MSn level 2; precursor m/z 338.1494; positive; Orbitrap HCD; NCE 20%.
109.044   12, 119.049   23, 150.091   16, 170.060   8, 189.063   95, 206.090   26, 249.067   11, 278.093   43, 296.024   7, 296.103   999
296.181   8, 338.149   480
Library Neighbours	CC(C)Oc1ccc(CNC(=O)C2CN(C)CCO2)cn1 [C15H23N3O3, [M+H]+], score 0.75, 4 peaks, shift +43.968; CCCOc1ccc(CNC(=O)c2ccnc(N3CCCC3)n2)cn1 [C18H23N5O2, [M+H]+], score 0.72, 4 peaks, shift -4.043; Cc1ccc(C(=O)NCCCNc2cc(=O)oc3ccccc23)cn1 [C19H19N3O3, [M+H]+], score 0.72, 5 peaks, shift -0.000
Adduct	[M+H]+
Candidate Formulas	C19H19N3O3 (-1.5 ppm), C13H24ClF4NO2 (-3.1 ppm), C13H24ClN3O5 (+5.0 ppm); 26 CHNOPSFCl formulas within 5 ppm
Formula	C19H19N3O3
Fragments	296.103 C16H14N3O3+; 278.093 C16H12N3O2+
Name	PROPAN-2-YL 4-[(4-HYDROXYPHENYL)AMINO]-7-METHYL-1,8-NAPHTHYRIDINE-3-CARBOXYLATE
Smiles	c1cc(O)ccc1Nc1c(C(=O)OC(C)C)cnc2nc(C)ccc12
